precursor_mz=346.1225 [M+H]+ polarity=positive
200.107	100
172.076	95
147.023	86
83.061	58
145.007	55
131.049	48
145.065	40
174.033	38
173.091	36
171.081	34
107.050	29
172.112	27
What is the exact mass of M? 345.1147
Which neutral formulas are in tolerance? C15H13F2N7O (+0.8 ppm), C17H19N3O3S (+1.5 ppm), C14H23N3O3S2 (-8.3 ppm), C13H21ClN5O2P (+8.9 ppm); 73 CHNOPSFCl formulas within 10 ppm
Which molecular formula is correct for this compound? C17H19N3O3S
Assigned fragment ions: 200.107 C13H14NO+, 172.076 C11H10NO+, 145.007 C4H5N2O2S+, 131.049 C9H7O+, 83.061 C4H7N2+
Suggested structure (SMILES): Cn1cnc(S(=O)(=O)N2CCCC3(C=Cc4ccccc4O3)C2)c1
Compound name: 1'-[(1-methyl-1H-imidazol-4-yl)sulfonyl]spiro[chromene-2,3'-piperidine]
Which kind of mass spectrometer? Bruker timsTOF Pro 2
Collision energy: 40 eV
CCS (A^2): 175.5
